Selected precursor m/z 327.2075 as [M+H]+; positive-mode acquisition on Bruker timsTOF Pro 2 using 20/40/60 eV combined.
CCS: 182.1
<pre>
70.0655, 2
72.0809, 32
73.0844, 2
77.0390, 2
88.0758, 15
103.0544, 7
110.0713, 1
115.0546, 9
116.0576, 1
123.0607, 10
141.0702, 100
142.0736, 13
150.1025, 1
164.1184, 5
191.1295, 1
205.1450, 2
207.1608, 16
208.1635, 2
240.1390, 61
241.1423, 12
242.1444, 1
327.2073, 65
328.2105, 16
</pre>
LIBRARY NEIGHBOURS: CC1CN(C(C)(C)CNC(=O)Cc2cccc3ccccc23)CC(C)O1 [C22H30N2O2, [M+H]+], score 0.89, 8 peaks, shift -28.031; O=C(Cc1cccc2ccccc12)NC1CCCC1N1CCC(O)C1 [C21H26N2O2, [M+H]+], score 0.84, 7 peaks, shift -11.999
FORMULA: C20H26N2O2
FRAGMENTS: 240.1390 C16H18NO+, 141.0702 C11H9+, 88.0758 C4H10NO+, 72.0809 C4H10N+
SMILES: CC(C)(CNC(=O)Cc1ccc2ccccc2c1)N1CCOCC1
